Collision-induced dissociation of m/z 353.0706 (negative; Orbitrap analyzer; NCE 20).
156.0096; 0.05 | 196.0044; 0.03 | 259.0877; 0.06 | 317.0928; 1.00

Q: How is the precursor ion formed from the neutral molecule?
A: [M+Cl]-
Q: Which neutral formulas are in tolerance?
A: C16H15FN2O4 (-1.2 ppm), C10H23ClN2O5S (-1.3 ppm), C11H16ClFN6O2 (+1.5 ppm); 35 CHNOPSFCl formulas within 5 ppm
Q: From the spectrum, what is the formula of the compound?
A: C16H15FN2O4
Q: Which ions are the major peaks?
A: 317.0928 C16H14FN2O4-, 259.0877 C14H12FN2O2-
Q: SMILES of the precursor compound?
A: CCc1ccc(OCC(=O)Nc2ccc(F)c([N+](=O)[O-])c2)cc1
